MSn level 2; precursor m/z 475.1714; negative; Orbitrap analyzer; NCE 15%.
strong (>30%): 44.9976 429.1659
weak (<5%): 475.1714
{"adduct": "[M+HCOO]-", "candidate_formulas": "C21H21F3N6O (+0.7 ppm), C18H28ClFN6OS (+3.3 ppm), C18H22N8O5 (+4.4 ppm); 88 CHNOPSFCl formulas within 5 ppm", "formula": "C21H21F3N6O", "fragments": "429.1659 C21H20F3N6O-", "smiles": "Cc1nnc2ccc(N3CC4CN(C(=O)Cc5cccc(C(F)(F)F)c5)CC4C3)nn12"}
